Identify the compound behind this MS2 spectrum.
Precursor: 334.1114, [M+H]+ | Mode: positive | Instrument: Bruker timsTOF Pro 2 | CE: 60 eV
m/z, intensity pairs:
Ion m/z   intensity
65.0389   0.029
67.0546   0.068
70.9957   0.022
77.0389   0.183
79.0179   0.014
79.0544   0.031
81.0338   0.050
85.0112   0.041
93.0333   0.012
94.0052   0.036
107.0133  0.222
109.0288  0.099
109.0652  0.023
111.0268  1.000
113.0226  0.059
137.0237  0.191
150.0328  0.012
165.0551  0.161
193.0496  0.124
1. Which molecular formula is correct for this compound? C17H19NO4S
2. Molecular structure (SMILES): COc1cc(C(=O)N(C)Cc2sccc2C)cc2c1OCCO2
